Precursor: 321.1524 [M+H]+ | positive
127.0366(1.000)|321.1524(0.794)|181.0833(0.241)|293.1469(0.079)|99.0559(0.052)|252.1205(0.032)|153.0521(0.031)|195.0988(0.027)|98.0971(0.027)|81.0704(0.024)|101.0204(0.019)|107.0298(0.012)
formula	C16H18F2N4O
fragments	252.1205 C14H16F2NO+; 181.0833 C11H11F2+; 153.0521 C9H7F2+; 127.0366 C7H5F2+
groups	amide; benzene ring; aryl fluoride
name	N-{[1-(2,4-difluorophenyl)cyclopentyl]methyl}-2-(1H-1,2,3-triazol-1-yl)acetamide
smiles	c1c(F)ccc(C2(CNC(=O)Cn3ccnn3)CCCC2)c1F
instrument	Bruker timsTOF Pro 2
collision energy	20/40/60 eV combined
ccs	174.9
